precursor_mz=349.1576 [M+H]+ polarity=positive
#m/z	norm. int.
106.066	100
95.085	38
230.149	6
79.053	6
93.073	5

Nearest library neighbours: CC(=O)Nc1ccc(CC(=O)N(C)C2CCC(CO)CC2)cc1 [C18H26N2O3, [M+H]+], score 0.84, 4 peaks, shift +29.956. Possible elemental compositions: C18H24N2O3S (-1.3 ppm), C10H26ClFN6O2S (-2.1 ppm), C12H27Cl2FN4O2 (+2.3 ppm), C13H24F4N2O2S (+2.5 ppm), C18H27ClF2S (+3.8 ppm); 65 CHNOPSFCl formulas within 10 ppm. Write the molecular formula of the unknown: C18H24N2O3S. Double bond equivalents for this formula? 8. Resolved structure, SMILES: C=CCNS(=O)(=O)Cc1ccc(NC(=O)C2CC3CCC2C3)cc1. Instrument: Bruker timsTOF Pro 2. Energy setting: 40 eV. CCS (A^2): 192.4.
